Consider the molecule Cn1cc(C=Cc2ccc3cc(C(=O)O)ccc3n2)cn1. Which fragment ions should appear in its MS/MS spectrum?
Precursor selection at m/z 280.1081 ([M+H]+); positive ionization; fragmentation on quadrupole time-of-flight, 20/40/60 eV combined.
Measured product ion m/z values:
101.039 32
128.050 57
166.065 59
167.073 213
172.040 95
180.081 28
191.074 31
192.071 49
193.077 59
194.074 33
211.062 63
212.070 88
224.071 47
237.070 48
239.081 134
249.065 42
251.082 114
264.077 26
280.108 999
